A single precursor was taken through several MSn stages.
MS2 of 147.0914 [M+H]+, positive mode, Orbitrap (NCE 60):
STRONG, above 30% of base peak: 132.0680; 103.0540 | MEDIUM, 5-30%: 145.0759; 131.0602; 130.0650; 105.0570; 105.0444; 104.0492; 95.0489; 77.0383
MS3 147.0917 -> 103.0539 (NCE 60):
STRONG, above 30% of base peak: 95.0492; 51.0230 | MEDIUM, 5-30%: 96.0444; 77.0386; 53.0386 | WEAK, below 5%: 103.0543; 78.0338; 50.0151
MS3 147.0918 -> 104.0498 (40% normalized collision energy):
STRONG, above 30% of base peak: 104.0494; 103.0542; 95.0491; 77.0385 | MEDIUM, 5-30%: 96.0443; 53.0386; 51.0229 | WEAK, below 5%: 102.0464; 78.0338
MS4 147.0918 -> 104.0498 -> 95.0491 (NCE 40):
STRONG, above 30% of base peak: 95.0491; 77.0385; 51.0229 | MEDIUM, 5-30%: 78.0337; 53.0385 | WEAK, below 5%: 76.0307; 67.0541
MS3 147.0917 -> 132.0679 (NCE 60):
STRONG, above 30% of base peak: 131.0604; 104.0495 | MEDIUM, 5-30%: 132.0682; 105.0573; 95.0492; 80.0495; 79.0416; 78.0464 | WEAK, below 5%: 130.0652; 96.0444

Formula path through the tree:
C9H11N2+ -(CH4N2)-> C8H7+
C9H11N2+ -(C2H5N)-> C7H6N+
C9H11N2+ -(CH3)-> C8H8N2+
- Neutral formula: C9H10N2
- Identify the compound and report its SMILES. Cc1cc2cc(N)ccc2[nH]1
- Name: 5-Amino-2-methylindole
